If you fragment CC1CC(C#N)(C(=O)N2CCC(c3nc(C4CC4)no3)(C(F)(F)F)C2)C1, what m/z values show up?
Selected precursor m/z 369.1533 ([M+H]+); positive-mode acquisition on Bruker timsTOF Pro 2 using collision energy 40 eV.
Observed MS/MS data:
65.039;8(C5H5+)  67.055;51(C5H7+)  77.039;10(C6H5+)  80.013;4(C4H2NO+)  93.057;4  94.065;100(C6H8N+)  109.026;4(C4H4F3+)  109.040;4(C5H5N2O+)  118.047;7(C5H6F2N+)  122.061;4  136.037;5(C5H5F3N+)  137.021;18  138.053;3(C5H7F3N+)  146.042;59(C6H6F2NO+)  163.049;5(C6H6F3N2+)  166.048;5(C6H7F3NO+)  217.059;8(C9H8F3N2O+)  231.111;5(C11H14F3N2+)  239.100;4  259.106;11(C12H14F3N2O+)
Collision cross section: 175.9
